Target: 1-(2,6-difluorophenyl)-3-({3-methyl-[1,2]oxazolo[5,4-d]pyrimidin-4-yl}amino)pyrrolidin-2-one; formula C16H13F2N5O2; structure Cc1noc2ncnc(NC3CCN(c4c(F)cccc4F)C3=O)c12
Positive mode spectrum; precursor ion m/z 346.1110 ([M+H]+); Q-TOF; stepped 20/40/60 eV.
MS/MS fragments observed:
**INTENSE** 142.0472 [C7H6F2N+],177.0780,346.1113 [C16H14F2N5O2+]
**MODERATE** 95.0300,107.0247,140.0314 [C7H4F2N+],150.0667,151.0627,196.0576 [C10H8F2NO+]
**FAINT** 148.0540 [C9H7FN+],163.0627,168.0623 [C9H8F2N+],194.0424 [C10H6F2NO+]
CCS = 177.2
